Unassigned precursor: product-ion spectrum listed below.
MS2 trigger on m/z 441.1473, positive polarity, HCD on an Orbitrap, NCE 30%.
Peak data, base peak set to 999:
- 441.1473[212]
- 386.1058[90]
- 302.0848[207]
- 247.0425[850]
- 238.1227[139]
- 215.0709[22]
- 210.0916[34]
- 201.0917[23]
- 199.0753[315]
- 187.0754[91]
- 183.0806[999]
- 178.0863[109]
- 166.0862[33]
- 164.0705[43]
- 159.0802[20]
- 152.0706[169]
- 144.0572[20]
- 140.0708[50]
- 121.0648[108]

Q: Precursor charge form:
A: [M+H]+
Q: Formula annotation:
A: C23H24N2O5S
Q: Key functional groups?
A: methoxy; sulfonamide; benzene ring; pyridine
Q: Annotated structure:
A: c1(S(=O)(=O)N2CC(Oc3cc(C)n(C)c(=O)c3)C2)ccc(-c2ccc(OC)cc2)cc1
